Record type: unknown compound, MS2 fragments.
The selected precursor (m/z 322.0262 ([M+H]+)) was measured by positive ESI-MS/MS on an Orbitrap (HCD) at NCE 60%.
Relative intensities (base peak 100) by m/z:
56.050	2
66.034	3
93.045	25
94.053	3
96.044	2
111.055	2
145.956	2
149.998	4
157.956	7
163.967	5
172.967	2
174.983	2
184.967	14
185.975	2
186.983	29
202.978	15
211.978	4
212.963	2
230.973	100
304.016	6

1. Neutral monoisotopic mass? 321.0184
2. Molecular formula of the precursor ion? C13H10Cl2N5O+
3. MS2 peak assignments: 304.016 C13H8Cl2N5+, 186.983 C7H5Cl2N2+, 184.967 C7H3Cl2N2+, 149.998 C7H3ClN2+, 93.045 C5H5N2+
4. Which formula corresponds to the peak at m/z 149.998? C7H3ClN2+
5. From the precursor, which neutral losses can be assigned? H2O (water) to 304.016
6. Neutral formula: C13H9Cl2N5O
7. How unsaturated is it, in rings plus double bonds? 11
8. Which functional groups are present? amide, aniline nitrogen, pyridine, imidazole, aryl chloride
9. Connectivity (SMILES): O=C(NNc1ccccn1)c1cn2cc(Cl)cc(Cl)c2n1
